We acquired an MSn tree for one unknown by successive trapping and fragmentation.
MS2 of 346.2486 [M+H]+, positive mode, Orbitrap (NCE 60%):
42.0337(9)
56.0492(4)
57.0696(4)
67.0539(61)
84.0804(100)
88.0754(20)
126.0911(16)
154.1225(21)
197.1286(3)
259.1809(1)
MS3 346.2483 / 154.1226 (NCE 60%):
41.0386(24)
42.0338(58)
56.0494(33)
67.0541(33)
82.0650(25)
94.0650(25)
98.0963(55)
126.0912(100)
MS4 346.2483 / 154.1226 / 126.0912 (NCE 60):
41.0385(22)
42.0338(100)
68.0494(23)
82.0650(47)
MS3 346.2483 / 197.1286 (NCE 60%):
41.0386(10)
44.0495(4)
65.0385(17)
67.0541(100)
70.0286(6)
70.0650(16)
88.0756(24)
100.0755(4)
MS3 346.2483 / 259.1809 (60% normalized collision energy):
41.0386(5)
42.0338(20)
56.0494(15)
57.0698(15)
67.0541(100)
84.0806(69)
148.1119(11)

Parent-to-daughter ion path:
C20H32N3O2+, minus C11H16N2O gives C9H16NO+, minus C2H4 gives C7H12NO+
C20H32N3O2+, minus C10H15N gives C10H17N2O2+
C20H32N3O2+, minus C4H9NO gives C16H23N2O+
formula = C20H31N3O2
smiles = CC(C)(C)c1ccc(NC(=O)NCC2(N3CCOCC3)CCC2)cc1
